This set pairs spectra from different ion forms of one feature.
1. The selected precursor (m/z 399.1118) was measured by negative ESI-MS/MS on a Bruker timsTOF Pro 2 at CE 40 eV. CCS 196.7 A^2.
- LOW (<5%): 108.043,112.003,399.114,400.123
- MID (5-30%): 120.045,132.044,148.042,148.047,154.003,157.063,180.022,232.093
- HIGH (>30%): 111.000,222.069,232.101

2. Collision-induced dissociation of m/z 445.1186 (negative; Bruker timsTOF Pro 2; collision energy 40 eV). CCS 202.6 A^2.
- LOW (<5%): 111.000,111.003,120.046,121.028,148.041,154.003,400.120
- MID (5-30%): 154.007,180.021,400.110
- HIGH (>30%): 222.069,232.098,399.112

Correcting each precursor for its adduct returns 400.1191 from 399.1118 as [M-H]-, 400.1204 from 445.1186 as [M+HCOO]-.
Neutral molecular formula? C21H21ClN2O4
Can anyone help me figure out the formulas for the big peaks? from the [M+HCOO]- precursor, 399.112 C21H20ClN2O4-; 232.098 C13H14NO3-; 222.069 C12H13ClNO-; 180.021 C9H7ClNO-; 154.007 C7H5ClNO-
Please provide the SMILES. O=C(NCc1ccc2c(c1)OCO2)C1CCCN(C(=O)c2ccc(Cl)cc2)C1
